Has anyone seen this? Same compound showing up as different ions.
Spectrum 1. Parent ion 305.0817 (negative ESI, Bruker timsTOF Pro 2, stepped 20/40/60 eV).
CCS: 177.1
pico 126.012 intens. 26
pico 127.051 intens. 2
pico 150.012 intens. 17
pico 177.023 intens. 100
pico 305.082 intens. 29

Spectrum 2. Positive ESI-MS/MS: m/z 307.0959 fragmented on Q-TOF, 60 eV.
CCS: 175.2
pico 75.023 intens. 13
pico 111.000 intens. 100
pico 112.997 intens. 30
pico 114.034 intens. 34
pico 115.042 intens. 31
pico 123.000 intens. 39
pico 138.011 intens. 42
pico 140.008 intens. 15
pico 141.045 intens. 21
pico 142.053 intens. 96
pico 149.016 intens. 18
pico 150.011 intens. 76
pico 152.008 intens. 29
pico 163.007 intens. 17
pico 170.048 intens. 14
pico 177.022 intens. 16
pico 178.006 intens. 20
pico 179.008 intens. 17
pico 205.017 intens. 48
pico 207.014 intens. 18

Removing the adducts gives 306.0890 from 305.0817 as [M-H]-; 306.0886 from 307.0959 as [M+H]+.
1. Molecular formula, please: C14H15ClN4O2
2. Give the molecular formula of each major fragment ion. from the [M+H]+ precursor, 205.017 C10H6ClN2O+, 177.022 C9H6ClN2+, 142.053 C9H6N2+, 141.045 C9H5N2+, 111.000 C6H4Cl+
3. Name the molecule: N-(2-{[1-(4-chlorophenyl)-1H-pyrazol-4-yl]formamido}ethyl)acetamide
4. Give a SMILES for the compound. CC(=O)NCCNC(=O)c1cnn(-c2ccc(Cl)cc2)c1
